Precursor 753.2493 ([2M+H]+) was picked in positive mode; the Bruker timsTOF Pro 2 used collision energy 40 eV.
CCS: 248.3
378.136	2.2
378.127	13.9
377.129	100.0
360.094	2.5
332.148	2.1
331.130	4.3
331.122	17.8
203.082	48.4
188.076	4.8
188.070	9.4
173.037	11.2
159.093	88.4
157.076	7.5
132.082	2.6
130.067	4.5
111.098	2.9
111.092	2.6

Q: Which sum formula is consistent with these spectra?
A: C17H20N4O4S
Q: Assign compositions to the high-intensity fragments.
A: 331.122 C16H19N4O2S+; 203.082 C11H11N2O2+; 159.093 C10H11N2+
Q: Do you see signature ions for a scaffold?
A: 159.093 = tryptophan immonium; 130.067 = indolylmethyl (quinolinium)
Q: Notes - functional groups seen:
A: carboxylic acid; sulfonamide; benzene ring; indole; pyrazole
Q: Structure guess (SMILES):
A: Cc1nn(C)c(C)c1S(=O)(=O)NC(Cc1c[nH]c2ccccc12)C(=O)O
